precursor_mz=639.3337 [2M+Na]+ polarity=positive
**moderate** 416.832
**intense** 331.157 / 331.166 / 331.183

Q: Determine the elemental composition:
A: C16H24N2O4
Q: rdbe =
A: 6
Q: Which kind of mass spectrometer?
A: Bruker timsTOF Pro 2
Q: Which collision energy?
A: 40 eV
Q: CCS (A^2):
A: 240.8
